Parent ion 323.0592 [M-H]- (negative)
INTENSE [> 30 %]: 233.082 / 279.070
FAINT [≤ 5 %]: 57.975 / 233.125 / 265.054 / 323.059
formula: C16H12N4O2S
precursor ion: C16H11N4O2S-
smiles: c1cccc(-n2c3ccccc3n3c(SCC(=O)O)nnc23)c1
instrument: Orbitrap ID-X
collision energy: NCE 15%
